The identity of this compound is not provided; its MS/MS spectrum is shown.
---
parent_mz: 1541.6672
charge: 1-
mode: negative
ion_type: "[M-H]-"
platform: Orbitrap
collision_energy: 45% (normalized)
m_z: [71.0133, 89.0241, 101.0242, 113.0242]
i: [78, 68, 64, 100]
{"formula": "C70H110O37", "smiles": "CC1OC(OC2C(C)OC(OC(=O)C34CCC(C)(C)CC3C3=CCC5C6(C)CCC(OC7OC(C(=O)O)C(O)C(OC8OCC(O)C(O)C8O)C7OC7OC(CO)C(O)C(O)C7O)C(C)(C=O)C6CCC5(C)C3(C)CC4O)C(OC3OC(CO)C(O)C(O)C3O)C2O)C(O)C(O)C1OC1OCC(O)C(O)C1O"}
